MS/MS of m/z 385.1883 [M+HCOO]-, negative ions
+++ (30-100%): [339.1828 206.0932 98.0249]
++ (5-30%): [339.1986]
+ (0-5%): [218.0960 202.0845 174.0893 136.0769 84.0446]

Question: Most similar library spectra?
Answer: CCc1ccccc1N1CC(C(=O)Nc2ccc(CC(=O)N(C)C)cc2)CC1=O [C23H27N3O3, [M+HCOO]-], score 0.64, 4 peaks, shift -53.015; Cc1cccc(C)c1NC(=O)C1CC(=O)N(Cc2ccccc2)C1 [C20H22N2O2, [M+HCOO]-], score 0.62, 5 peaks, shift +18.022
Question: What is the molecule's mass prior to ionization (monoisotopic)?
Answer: 340.1899
Question: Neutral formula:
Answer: C19H24N4O2
Question: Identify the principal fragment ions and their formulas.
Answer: 339.1828 C19H23N4O2-; 206.0932 C10H12N3O2-; 98.0249 C4H4NO2-
Question: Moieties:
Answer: amide, lactam, benzene ring, pyrazole
Question: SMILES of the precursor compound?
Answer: CCn1cc(CNC(=O)C2CC(=O)N(Cc3ccc(C)cc3)C2)cn1
Question: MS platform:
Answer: Bruker timsTOF Pro 2
Question: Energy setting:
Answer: stepped 20/40/60 eV
Question: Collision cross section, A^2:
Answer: 196.2
